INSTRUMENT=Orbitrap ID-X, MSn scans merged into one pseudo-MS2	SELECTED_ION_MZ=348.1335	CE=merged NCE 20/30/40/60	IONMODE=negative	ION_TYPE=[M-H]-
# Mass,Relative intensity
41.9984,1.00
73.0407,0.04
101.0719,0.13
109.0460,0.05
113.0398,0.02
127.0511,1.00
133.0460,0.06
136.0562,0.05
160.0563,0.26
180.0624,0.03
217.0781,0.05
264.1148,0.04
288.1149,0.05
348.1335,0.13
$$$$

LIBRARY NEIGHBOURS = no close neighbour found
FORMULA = C15H19F4N3O2
FRAGMENTS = 288.1149 C15H15FN3O2-; 217.0781 C12H10FN2O-; 160.0563 C10H7FN-; 136.0562 C8H7FN-; 133.0460 C9H6F-; 127.0511 C5H7N2O2-; 101.0719 C4H9N2O-; 41.9984 CNO-
SMILES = CCNC(=O)CNC(=O)C(NCC(F)(F)F)c1ccc(F)cc1C
